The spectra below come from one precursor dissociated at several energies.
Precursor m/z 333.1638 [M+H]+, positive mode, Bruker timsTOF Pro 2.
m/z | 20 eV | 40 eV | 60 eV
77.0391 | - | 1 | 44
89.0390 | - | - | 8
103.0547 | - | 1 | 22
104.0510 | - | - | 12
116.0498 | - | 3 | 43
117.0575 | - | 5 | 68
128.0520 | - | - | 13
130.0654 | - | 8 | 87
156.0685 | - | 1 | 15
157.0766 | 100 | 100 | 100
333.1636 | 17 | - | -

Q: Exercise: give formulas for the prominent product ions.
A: 157.0766 C10H9N2+; 156.0685 C10H8N2+; 77.0391 C6H5+
Q: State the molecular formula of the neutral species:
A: C18H24N2O2S
Q: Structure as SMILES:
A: c1cn(-c2ccccc2)nc1CS(=O)(=O)CCCC1CCCC1
Q: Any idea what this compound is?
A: 3-[(3-cyclopentylpropanesulfonyl)methyl]-1-phenyl-1H-pyrazole
